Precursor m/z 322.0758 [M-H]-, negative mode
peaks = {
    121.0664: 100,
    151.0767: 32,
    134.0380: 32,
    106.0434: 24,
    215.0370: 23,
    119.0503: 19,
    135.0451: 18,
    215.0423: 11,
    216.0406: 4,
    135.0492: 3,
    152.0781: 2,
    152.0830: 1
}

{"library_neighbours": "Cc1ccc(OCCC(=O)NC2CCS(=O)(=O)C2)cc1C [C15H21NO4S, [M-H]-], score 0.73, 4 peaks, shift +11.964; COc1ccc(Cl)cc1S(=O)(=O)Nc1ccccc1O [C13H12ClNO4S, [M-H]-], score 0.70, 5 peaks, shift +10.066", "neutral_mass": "323.0827", "formula": "C15H17NO5S", "smiles": "COc1cc(S(=O)(=O)Nc2ccccc2O)c(OC)cc1C", "name": "N-(2-hydroxyphenyl)-2,5-dimethoxy-4-methylbenzene-1-sulfonamide", "instrument": "Bruker timsTOF Pro 2", "collision_energy": "40 eV", "ccs": "170.8"}
